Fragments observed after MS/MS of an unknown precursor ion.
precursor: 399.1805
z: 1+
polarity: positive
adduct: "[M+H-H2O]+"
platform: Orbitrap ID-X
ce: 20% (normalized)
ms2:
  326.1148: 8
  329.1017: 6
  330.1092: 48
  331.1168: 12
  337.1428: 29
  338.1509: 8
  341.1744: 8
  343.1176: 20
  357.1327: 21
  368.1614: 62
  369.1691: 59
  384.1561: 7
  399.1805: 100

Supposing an [M+H-H2O]+ ion, M works out to 399.1805 + 17.0033 = 416.1838 Da.
With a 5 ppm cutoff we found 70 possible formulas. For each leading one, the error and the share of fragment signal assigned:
C23H28O7 +0.7 ppm, 100%
C11H29ClN10O3S +1.1 ppm, 100%
C21H30F2O4S +1.2 ppm, 100%
C18H29ClN4O5 +2.7 ppm, 91%
Result: C23H28O7 (+0.7 ppm, RDBE 10). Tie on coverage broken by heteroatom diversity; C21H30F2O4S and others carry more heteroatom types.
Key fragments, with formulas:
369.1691 C22H25O5+, loss of formaldehyde (CH2O)
368.1614 C22H24O5+, loss of CH3O
357.1327 C20H21O6+, loss of C3H6
337.1428 C21H21O4+, loss of C2H6O2
330.1092 C18H18O6+, loss of C5H9
Taken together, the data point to Schisandrol B (C23H28O7; c12cc3c(c(OC)c1-c1c(cc(OC)c(OC)c1OC)CC(C)(O)C(C)C2)OCO3).
What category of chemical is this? Tannins / Hydrolyzable tannins
